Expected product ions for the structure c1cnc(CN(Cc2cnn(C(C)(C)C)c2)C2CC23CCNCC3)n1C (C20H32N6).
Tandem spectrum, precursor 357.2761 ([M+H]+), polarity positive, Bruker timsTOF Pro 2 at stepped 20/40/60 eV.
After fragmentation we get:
81.0451	999
95.0606	61
137.1078	329
231.1604	29
233.1756	27
246.1973	45
357.2770	531
CCS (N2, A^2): 190.4
